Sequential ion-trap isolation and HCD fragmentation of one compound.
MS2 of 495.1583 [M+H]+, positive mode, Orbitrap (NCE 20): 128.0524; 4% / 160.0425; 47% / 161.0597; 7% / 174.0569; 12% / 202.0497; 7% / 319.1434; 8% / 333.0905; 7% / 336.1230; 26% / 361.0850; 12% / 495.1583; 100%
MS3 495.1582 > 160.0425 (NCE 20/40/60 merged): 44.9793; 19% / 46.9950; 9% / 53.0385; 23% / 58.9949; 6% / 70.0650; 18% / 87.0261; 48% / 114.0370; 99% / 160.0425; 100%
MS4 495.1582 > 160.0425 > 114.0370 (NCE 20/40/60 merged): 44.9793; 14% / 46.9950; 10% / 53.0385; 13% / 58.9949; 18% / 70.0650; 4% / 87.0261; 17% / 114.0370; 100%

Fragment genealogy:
C26H27N2O6S+ -(C20H17NO4)-> C6H10NO2S+ -(CH2O2)-> C5H8NS+
Formula: C26H26N2O6S
Class: Amino acids, peptides, and analogues
Smiles: C(C(=O)NC1C(=O)N2C1SC(C)(C)C2C(=O)O)(C(=O)Oc1ccc2c(c1)CCC2)c1ccccc1
Name: Carindacillin
